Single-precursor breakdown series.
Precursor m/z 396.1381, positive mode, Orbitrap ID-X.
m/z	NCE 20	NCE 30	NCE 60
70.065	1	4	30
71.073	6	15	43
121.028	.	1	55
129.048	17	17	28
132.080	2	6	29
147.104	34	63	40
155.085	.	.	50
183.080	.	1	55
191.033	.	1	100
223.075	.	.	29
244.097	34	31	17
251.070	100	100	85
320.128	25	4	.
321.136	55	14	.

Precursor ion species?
[M+H]+
Which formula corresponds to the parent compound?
C21H21N3O3S
Inferred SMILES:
CCC(CC(c1ccccc1)c1c(O)c2ccccc2oc1=O)=NNC(N)=S
Identified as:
3-{3-[(aminocarbothioyl)hydrazono]-1-phenylpentyl}-4-hydroxy-2H-chromen-2-one
